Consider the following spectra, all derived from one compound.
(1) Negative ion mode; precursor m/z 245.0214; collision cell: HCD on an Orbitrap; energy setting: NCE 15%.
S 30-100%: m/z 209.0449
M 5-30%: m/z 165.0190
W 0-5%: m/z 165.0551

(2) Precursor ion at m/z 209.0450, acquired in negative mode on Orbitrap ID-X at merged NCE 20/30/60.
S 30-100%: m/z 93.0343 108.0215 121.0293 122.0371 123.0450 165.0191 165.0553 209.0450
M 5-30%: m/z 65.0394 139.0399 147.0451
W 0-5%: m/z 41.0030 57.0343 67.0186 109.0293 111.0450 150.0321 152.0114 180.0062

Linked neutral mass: 210.0520 from 245.0214 as [M+Cl]-; 210.0523 from 209.0450 as [M-H]-
- Give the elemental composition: C10H10O5
- Annotate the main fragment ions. from the [M-H]- precursor, 165.0553 C9H9O3-; 165.0191 C8H5O4-; 123.0450 C7H7O2-; 122.0371 C7H6O2-; 93.0343 C6H5O-
- Compound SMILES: CC1OC(=O)c2c(O)ccc(O)c2C1O
